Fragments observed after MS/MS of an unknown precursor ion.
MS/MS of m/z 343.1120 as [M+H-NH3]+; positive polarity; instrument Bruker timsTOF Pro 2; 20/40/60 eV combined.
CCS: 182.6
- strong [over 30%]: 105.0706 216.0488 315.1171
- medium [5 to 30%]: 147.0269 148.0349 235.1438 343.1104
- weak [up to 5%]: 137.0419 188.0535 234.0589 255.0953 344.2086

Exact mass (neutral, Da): 359.1304
Which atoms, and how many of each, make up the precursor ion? C18H19N2O3S+
Annotate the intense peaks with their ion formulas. 315.1171 C17H19N2O2S+, 216.0488 C12H10NOS+, 188.0535 C11H10NS+, 105.0706 C8H9+
The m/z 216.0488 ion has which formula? C12H10NOS+
Neutral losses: CO (carbon monoxide) to 315.1171
Provide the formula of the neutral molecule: C18H21N3O3S
RDBE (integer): 10
Which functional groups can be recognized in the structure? amide; benzene ring; morpholine; thiazole
Connectivity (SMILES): Cc1ccc(Cc2nc(C(=O)N3CCOC(C)C3C(N)=O)cs2)cc1
